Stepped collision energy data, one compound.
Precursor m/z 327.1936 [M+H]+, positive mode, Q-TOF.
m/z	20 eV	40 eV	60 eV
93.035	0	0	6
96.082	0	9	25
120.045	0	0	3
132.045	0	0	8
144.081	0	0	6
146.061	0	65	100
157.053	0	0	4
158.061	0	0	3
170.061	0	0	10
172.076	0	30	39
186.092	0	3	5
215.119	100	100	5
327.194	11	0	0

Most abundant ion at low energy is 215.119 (C13H15N2O+); at high energy it is 146.061 (C9H8NO+).
Question: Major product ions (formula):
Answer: 215.119 C13H15N2O+; 172.076 C11H10NO+; 170.061 C11H8NO+; 146.061 C9H8NO+; 96.082 C6H10N+
Question: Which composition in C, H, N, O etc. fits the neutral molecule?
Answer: C17H22N6O
Question: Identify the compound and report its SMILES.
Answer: CCCn1nnnc1CN1CCCC(c2nc3ccccc3o2)C1
